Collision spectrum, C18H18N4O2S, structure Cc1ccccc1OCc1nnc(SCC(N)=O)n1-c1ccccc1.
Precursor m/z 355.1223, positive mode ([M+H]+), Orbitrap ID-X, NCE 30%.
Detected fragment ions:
162.0247 18
175.0868 3
189.0356 20
190.0434 100 C9H8N3S+
202.0435 9 C10H8N3S+
203.0513 3
230.0386 11 C11H8N3OS+
231.0463 57
247.0650 20 C11H11N4OS+
248.0728 55
338.0957 11 C18H16N3O2S+
355.1221 3 C18H19N4O2S+
